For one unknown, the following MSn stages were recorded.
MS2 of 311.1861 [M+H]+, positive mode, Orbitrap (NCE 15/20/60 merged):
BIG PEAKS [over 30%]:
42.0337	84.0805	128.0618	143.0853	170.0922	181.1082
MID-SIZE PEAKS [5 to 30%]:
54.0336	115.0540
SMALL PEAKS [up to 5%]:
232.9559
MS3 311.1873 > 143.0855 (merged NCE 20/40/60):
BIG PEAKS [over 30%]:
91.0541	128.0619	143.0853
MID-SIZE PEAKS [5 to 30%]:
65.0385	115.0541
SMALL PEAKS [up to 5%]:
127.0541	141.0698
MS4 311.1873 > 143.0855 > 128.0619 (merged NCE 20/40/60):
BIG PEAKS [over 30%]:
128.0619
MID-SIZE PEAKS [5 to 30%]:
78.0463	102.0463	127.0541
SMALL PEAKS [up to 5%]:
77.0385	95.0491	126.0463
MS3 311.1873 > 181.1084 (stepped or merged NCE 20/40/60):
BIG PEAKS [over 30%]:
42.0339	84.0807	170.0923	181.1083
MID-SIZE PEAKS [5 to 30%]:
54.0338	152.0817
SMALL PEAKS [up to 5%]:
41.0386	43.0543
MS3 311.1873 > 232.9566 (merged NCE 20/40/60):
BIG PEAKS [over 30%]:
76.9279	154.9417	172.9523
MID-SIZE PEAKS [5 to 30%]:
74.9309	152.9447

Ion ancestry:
C18H23N4O+ -(C7H12N4O)-> C11H11+ -(CH3)-> C10H8+
C18H23N4O+ -(C10H10)-> C8H13N4O+
Question: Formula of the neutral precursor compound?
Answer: C18H22N4O
Question: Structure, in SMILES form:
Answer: Cc1c(C(=O)N2CC=C(c3ccccc3)CC2)nnn1C(C)C
